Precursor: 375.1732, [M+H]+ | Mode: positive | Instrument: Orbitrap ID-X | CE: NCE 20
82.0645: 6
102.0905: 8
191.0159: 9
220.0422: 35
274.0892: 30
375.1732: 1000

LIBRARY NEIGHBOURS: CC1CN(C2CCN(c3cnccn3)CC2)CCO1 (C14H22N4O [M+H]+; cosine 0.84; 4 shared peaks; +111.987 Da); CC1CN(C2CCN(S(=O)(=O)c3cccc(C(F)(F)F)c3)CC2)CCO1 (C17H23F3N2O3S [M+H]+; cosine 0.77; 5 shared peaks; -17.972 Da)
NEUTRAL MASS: 374.1664
FORMULA: C20H26N2O3S
SMILES: COC1CCN(C2CCN(S(=O)(=O)c3cccc4ccccc34)CC2)C1
